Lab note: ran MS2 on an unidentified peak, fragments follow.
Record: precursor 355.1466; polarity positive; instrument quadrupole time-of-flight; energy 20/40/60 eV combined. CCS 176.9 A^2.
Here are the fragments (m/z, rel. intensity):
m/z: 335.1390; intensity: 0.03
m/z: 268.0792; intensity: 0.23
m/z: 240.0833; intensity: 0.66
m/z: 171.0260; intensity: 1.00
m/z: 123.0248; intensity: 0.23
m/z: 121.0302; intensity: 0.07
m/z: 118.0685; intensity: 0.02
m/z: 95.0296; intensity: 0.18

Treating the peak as [M+H]+ leaves a neutral of 355.1466 - 1.0073 = 354.1393 Da.
Formula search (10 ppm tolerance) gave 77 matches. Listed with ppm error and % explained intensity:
C17H20F2N2O4 +0.6 ppm, 99%
C10H20F2N8O2S -1.3 ppm, 100%
C13H19FN8OS +1.9 ppm, 100%
C11H21F2N6O3P +3.5 ppm, 99%
C20H19FN2O3 +3.8 ppm, 99%
The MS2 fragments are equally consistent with C17H20F2N2O4 and with C10H20F2N8O2S; C17H20F2N2O4 is the formula (+0.6 ppm, RDBE 8).
Proposed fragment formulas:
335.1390 C17H20FN2O4+, loss of hydrogen fluoride (FH)
268.0792 C13H12F2NO3+, loss of C4H9NO
240.0833 C12H12F2NO2+, loss of C5H9NO2
171.0260 C8H5F2O2+, loss of C9H16N2O2
95.0296 C6H4F+, loss of C11H17FN2O4
Annotation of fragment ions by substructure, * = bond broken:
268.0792 *C(=O)C1CCCN1C(=O)c1ccccc1OC(F)F
240.0833 *C1CCCN1C(=O)c1ccccc1OC(F)F
171.0260 *C(=O)c1ccccc1OC(F)F
Here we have (1-{1-[2-(difluoromethoxy)benzoyl]pyrrolidine-2-carbonyl}azetidin-3-yl)methanol, C17H20F2N2O4, whose SMILES is O=C(C1CCCN1C(=O)c1ccccc1OC(F)F)N1CC(CO)C1.
